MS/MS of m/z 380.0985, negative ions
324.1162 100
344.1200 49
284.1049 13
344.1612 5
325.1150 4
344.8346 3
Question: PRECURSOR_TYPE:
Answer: [M+Cl]-
Question: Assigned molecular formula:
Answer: C15H18F3N3O3
Question: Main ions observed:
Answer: 344.1200 C15H17F3N3O3-, 324.1162 C15H16F2N3O3-, 284.1049 C15H14N3O3-
Question: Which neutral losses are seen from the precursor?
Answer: ClH (hydrogen chloride) to 344.1200
Question: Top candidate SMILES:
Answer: O=C(CC(F)(F)F)NCC1CCCN(c2cccc(C(=O)O)n2)C1
Question: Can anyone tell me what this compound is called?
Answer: 6-{3-[(3,3,3-trifluoropropanamido)methyl]piperidin-1-yl}pyridine-2-carboxylic acid
Question: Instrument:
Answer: Bruker timsTOF Pro 2
Question: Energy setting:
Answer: 20 eV
Question: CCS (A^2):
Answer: 268.6
